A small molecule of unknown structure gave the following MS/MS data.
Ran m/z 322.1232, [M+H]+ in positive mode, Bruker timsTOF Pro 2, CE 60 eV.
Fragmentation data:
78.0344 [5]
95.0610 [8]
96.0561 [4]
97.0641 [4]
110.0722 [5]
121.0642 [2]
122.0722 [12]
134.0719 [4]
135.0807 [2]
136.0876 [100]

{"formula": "C15H19N3O3S", "smiles": "Cc1ccc(C)c(OCc2nnc3n2CCS(=O)(=O)CC3)c1", "name": "3-[(2,5-dimethylphenoxy)methyl]-5H,6H,8H,9H-7lambda6-[1,2,4]triazolo[4,3-d][1,4]thiazepine-7,7-dione"}
